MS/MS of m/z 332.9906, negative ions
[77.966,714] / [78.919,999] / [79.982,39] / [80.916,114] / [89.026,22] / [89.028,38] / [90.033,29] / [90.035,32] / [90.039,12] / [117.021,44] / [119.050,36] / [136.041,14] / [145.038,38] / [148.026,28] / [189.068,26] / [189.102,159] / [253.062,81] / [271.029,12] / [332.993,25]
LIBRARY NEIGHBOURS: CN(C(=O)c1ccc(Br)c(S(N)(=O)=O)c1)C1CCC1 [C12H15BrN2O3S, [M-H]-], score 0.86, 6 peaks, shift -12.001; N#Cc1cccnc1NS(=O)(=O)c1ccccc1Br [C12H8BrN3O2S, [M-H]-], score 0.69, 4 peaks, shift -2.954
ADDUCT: [M-H]-
NEUTRAL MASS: 333.9987
FORMULA: C11H15BrN2O3S
FRAGMENTS: 253.062 C11H13N2O3S-, 78.919 Br-, 77.966 NO2S-
DIAGNOSTIC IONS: 78.919 = bromide
RDBE: 5
NAME: 4-bromo-N,N-diethyl-3-sulfamoylbenzamide
SMILES: CCN(CC)C(=O)c1ccc(Br)c(S(N)(=O)=O)c1
INSTRUMENT: Bruker timsTOF Pro 2
COLLISION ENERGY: 40 eV
CCS: 167.0
